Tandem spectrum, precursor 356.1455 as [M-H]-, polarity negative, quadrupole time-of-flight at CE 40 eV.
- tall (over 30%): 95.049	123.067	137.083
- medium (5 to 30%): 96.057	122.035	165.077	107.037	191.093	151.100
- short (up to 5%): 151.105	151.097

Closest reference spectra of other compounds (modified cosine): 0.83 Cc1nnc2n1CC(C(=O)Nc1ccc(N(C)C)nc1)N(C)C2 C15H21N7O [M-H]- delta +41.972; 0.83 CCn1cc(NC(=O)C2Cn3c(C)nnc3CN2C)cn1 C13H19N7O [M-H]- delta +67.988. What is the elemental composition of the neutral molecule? C14H18F3N7O. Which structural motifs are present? amide; tertiary amine; pyrazole; trifluoromethyl. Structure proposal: Cc1cc(NC(=O)C2Cn3c(C)nnc3CN2C)nn1CC(F)(F)F.
